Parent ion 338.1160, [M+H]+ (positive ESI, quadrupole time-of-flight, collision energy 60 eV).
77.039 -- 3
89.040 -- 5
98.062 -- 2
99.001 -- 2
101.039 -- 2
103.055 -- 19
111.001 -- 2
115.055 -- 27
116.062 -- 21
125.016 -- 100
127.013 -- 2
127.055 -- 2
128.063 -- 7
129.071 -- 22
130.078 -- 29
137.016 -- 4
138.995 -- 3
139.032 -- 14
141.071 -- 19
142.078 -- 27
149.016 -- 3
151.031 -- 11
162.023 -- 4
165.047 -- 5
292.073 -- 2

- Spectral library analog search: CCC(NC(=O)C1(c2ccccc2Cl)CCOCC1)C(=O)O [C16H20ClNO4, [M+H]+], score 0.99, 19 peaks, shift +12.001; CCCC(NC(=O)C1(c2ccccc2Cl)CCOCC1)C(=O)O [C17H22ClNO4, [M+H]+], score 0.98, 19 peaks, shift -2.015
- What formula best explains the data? C17H20ClNO4
- Structure, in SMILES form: O=C(O)C1CCN(C(=O)C2(c3ccccc3Cl)CCOCC2)C1
